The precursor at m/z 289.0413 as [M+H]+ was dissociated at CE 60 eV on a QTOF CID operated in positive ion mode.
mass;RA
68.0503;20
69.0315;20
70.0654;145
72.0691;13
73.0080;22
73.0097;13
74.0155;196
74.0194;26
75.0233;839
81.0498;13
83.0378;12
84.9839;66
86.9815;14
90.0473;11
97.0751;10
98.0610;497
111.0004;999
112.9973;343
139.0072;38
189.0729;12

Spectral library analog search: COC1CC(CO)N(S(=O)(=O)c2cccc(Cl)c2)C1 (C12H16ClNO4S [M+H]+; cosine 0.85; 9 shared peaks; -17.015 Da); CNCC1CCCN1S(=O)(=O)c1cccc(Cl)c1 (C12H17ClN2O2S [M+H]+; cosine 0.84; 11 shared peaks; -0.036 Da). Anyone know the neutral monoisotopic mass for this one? 288.0335. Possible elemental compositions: C11H13ClN2O3S (+1.7 ppm), C6H8ClF3N6O2 (-3.2 ppm), C9H15ClFO5P (+3.7 ppm), C8H13FO8S (+8.7 ppm); 57 CHNOPSFCl formulas within 10 ppm. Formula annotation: C11H13ClN2O3S. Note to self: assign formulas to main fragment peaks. 98.0610 C5H8NO+; 75.0233 C6H3+; 74.0155 C6H2+; 70.0654 C4H8N+. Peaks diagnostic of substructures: 70.0654 = pyrrolinium (proline/pyrrolidine immonium). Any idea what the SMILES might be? CN1CC(NS(=O)(=O)c2ccccc2Cl)CC1=O. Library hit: 2-chloro-N-(1-methyl-5-oxopyrrolidin-3-yl)benzene-1-sulfonamide.
